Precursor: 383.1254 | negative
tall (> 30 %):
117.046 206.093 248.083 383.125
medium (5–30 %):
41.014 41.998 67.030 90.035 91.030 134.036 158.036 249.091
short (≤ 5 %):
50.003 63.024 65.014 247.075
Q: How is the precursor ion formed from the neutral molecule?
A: [M-H]-
Q: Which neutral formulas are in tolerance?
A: C12H22ClFN6O5 (+0.7 ppm), C21H16N6O2 (-2.1 ppm), C10H18F2N8O6 (+2.4 ppm), C19H25ClO6 (-3.4 ppm); 65 CHNOPSFCl formulas within 5 ppm
Q: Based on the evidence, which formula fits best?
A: C21H16N6O2
Q: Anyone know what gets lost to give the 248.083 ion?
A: C6H5N3O
Q: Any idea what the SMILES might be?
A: c1cc2cncn2cc1C(=O)Nc1cccc(Cn2nc3ccccn3c2=O)c1
Q: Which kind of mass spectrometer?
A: Orbitrap ID-X, MSn scans merged into one pseudo-MS2
Q: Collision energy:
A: merged NCE 20/40/45/60
